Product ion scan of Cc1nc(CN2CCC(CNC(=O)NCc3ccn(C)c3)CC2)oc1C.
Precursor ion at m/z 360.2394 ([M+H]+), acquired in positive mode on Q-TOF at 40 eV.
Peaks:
Tall, > 30 %	94.066 [C6H8N+] 110.061 [C6H8NO+] 153.103 [C8H13N2O+]
Medium, 5–30 %	109.077 [C6H9N2+] 110.097 [C7H12N+] 141.103 [C7H13N2O+] 155.119 [C8H15N2O+] 250.155 [C13H20N3O2+]
Short, ≤ 5 %	96.081 [C6H10N+] 127.124 [C7H15N2+] 263.187 [C14H23N4O+]
Collision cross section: 193.1
